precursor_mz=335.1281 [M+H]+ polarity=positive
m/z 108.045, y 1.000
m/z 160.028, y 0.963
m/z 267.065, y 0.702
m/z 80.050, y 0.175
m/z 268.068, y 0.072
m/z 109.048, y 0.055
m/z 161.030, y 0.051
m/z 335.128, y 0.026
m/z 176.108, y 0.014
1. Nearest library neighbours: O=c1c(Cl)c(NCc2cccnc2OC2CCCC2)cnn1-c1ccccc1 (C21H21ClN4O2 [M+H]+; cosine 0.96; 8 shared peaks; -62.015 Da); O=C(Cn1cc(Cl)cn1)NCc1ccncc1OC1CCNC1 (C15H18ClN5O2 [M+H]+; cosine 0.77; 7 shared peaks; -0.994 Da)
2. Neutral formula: C16H19ClN4O2
3. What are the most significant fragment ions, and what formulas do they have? 267.065 C11H12ClN4O2+, 160.028 C5H7ClN3O+, 108.045 C6H6NO+, 80.050 C5H6N+
4. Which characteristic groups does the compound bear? pyridine, aryl chloride
5. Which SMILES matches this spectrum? Cn1ncc(NCc2ccc(OC3CCCC3)nc2)c(Cl)c1=O
6. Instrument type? Bruker timsTOF Pro 2
7. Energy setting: stepped 20/40/60 eV
8. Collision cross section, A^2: 187.1
